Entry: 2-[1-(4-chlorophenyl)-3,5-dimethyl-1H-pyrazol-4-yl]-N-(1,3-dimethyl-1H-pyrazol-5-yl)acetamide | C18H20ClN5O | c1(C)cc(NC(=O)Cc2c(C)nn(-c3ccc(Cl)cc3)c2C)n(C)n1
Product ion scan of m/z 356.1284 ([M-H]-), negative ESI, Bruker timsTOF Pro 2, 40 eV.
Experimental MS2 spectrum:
[95.0486, 24]
[110.0725, 52] C5H8N3-
[142.0654, 5]
[163.0183, 28]
[176.0278, 100] C10H7ClN-
[178.0424, 12]
[245.0488, 11] C13H10ClN2O-
[356.1300, 9] C18H19ClN5O-
Ion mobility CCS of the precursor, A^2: 196.0
